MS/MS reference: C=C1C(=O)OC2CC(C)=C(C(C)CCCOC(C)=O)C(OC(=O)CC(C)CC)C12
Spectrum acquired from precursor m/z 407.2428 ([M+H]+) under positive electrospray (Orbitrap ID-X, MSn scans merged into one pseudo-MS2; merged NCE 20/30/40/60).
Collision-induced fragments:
major (>30%) | 128.0620 [C10H8+],143.0856 [C11H11+],185.1327 [C14H17+]
moderate (5-30%) | 55.0542 [C4H7+],102.0464 [C8H6+],115.0542 [C9H7+],121.0647 [C8H9O+],129.0698 [C10H9+],141.0699 [C11H9+],142.0777 [C11H10+],147.0804 [C10H11O+],152.0621,155.0856 [C12H11+],156.0934 [C12H12+],157.1012 [C12H13+],165.0700,175.0755 [C11H11O2+],180.0934,195.1170,213.1279 [C15H17O+]
